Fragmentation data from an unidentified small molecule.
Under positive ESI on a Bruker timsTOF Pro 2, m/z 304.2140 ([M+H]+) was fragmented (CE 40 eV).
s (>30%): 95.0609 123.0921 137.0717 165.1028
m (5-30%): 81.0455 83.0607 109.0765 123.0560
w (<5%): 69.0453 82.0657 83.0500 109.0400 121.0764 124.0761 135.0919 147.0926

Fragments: 165.1028 C9H13N2O+, 137.0717 C7H9N2O+, 123.0921 C7H11N2+, 109.0765 C6H9N2+, 95.0609 C5H7N2+
Formula: C16H25N5O
Rdbe: 7
Groups: secondary amine; pyrazole
Smiles: CC(CCn1cccn1)NC1CCCOC1c1cnn(C)c1
